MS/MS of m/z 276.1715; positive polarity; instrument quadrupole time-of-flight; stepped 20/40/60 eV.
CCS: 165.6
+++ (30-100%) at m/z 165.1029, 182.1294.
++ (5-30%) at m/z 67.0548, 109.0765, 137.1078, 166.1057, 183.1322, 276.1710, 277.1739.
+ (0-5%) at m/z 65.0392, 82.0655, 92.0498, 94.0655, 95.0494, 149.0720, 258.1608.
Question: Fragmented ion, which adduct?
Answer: [M+H]+
Question: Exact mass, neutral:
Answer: 275.1634
Question: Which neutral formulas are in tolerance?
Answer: C8H21N9S (+0.6 ppm), C12H22FN3O3 (-1.1 ppm), C15H21N3O2 (+3.1 ppm), C10H21F4N3O (+7.8 ppm), C8H18FN9O (+8.7 ppm); 9 CHNOPSFCl formulas within 10 ppm
Question: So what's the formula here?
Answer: C15H21N3O2
Question: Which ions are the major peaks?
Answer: 258.1608 C15H20N3O+; 182.1294 C9H16N3O+; 165.1029 C9H13N2O+; 137.1078 C8H13N2+; 109.0765 C6H9N2+; 95.0494 C6H7O+; 67.0548 C5H7+; 65.0392 C5H5+
Question: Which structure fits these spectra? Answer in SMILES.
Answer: CCc1n[nH]c(=O)c(CNC(=O)C2CC=CC2)c1CC
